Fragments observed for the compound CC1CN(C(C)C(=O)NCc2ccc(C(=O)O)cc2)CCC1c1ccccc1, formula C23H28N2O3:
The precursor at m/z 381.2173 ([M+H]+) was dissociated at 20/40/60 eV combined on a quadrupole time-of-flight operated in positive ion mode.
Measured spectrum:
S (over 30%): 202.1595 [C14H20N+] / 381.2183 [C23H29N2O3+] | M (5 to 30%): 91.0546 [C7H7+] / 117.0701 [C9H9+] / 145.1015 [C11H13+]
CCS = 196.9
